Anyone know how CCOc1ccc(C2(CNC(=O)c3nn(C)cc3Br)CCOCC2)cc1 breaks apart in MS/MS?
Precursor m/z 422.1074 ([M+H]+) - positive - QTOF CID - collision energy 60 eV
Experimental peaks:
186.9506[100], 107.0496[31], 145.0652[16], 127.0545[9], 117.0704[7], 132.0569[7], 144.0573[7], 147.0806[7], 158.0729[5], 173.0962[5], 131.0500[3], 135.0808[3], 80.0374[3], 133.0651[3], 91.0544[3], 77.0392[3]
CCS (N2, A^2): 191.3
